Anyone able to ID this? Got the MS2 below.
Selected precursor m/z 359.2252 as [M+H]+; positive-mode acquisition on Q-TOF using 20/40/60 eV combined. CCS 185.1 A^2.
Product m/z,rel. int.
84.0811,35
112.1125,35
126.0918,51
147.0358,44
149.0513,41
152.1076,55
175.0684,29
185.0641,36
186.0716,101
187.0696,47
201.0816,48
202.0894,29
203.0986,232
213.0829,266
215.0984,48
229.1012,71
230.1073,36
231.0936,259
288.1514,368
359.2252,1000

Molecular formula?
C20H27FN4O
Structure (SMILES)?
N#Cc1cc(F)ccc1N1CCC(C(=O)NCCCN2CCCC2)CC1
